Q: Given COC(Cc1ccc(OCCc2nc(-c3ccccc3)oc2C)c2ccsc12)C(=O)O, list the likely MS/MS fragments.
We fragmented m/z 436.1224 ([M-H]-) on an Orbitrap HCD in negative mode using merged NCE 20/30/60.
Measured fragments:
STRONG (> 30 %): 404.0949 [C23H18NO4S-]; 175.0222 [C10H7OS-] | MEDIUM (5–30 %): 436.1209 [C24H22NO5S-] | WEAK (≤ 5 %): 44.9979 [CHO2-]
